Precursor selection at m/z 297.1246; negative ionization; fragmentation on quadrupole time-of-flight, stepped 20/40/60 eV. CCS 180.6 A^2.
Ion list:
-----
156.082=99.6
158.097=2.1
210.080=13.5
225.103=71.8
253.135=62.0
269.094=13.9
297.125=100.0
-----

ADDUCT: [M-H]-
FORMULA: C17H18N2O3
SMILES: O=C(O)C1(NC(=O)c2cc3cc(C)ccc3nc2C)CCC1
